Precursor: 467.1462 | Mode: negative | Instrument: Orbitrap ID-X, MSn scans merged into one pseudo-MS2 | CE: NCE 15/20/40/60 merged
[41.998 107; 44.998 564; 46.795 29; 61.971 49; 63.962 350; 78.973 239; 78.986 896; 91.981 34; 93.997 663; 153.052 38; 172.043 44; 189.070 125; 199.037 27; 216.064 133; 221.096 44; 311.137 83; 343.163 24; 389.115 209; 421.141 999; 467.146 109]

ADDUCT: [M+HCOO]-
CANDIDATE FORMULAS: C23H22N2O6 (+0.5 ppm), C16H22N8O4S (-1.1 ppm), C18H25F3N2O4S (-1.7 ppm), C11H25F2N6O7P (-2.5 ppm), C18H23ClN6O4 (+2.5 ppm); 101 CHNOPSFCl formulas within 5 ppm
FORMULA: C18H25F3N2O4S
FRAGMENTS: 421.141 C18H24F3N2O4S-, 389.115 C17H20F3N2O3S-, 216.064 C10H9F3NO-, 189.070 C7H13N2O2S-, 93.997 CH4NO2S-, 78.986 CH3O2S-, 78.973 HNO2S-, 63.962 O2S-
RDBE: 6
SMILES: COC1(CNC(=O)CCc2ccc(C(F)(F)F)cc2)CCN(S(C)(=O)=O)CC1
